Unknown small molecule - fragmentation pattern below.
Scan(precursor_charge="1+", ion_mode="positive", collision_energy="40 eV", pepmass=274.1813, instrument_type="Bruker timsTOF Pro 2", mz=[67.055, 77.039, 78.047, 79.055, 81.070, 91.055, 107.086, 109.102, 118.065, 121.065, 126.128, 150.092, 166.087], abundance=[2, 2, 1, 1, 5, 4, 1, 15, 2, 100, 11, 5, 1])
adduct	[M+H-H2O]+
formula	C17H25NO3
smiles	COc1ccc(CC(=O)NCC2(O)CCCCCC2)cc1
